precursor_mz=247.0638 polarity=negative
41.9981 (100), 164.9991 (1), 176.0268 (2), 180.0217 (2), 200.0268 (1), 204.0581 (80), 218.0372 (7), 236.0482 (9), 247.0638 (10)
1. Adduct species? [M-H]-
2. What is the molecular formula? C13H13ClN2O
3. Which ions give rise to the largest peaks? 218.0372 C12H9ClNO-, 204.0581 C12H11ClN-, 41.9981 CNO-
4. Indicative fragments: 41.9981 = cyanate
5. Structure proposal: C1(C(N)=O)CCCc2c1[nH]c1ccc(Cl)cc21
6. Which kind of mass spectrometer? Orbitrap ID-X
7. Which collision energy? NCE 30%
